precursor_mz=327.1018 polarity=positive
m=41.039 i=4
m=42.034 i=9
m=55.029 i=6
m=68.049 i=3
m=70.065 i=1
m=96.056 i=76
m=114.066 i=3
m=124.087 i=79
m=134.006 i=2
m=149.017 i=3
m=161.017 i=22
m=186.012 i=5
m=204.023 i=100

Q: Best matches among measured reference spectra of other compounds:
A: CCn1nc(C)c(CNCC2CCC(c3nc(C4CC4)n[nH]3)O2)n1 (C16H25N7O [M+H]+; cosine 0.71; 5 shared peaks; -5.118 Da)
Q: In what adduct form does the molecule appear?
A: [M+H]+
Q: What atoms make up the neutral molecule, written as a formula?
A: C15H14N6OS
Q: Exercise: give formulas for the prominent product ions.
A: 204.023 C9H6N3OS+, 186.012 C9H4N3S+, 124.087 C6H10N3+, 96.056 C4H6N3+
Q: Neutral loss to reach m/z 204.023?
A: C6H9N3
Q: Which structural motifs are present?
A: pyridine, thiophene, pyrimidine
Q: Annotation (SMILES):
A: CCn1nc(C)c(Cn2cnc3c(sc4ncccc43)c2=O)n1
Q: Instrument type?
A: Orbitrap ID-X
Q: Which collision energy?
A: NCE 60%
